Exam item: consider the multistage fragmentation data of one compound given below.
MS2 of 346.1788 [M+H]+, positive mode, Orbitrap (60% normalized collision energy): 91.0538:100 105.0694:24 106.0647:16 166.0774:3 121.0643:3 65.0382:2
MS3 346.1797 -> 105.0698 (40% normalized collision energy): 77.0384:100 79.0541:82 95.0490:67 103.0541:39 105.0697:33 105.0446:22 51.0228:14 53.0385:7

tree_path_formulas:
C23H24NO2+ -(C15H15NO2)-> C8H9+
FORMULA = C23H23NO2
SMILES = CC(Oc1ccccc1)C(=O)N(Cc1ccccc1)Cc1ccccc1
